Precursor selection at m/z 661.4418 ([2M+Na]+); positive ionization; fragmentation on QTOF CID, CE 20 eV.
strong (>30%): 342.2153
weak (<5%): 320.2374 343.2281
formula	C18H29N3O2
precursor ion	C36H58N6NaO4+
